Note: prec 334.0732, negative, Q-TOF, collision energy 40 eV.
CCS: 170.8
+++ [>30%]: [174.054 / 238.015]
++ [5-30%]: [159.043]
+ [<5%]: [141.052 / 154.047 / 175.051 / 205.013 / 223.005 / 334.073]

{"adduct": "[M-H]-", "candidate_formulas": "C14H16F3NO3S (+0.5 ppm), C8H16ClF2N5O5 (-1.0 ppm), C14H14ClN5O3 (+5.8 ppm), C16H17NO5S (-6.8 ppm); 83 CHNOPSFCl formulas within 10 ppm", "formula": "C14H16F3NO3S", "fragments": "238.015 C8H7F3NO2S-; 223.005 C8H6F3O2S-; 159.043 C8H6F3-", "smiles": "Cc1ccc(S(=O)(=O)NC2C=CC(CO)C2)cc1C(F)(F)F"}
